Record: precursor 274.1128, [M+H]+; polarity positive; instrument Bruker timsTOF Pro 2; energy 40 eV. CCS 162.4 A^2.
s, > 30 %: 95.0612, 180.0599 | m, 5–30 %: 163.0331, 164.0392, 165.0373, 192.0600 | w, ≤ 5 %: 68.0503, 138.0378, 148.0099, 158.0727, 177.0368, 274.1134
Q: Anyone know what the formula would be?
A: C13H15N5S
Q: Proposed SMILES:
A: CCc1cc2c(NCCc3cc[nH]n3)ncnc2s1
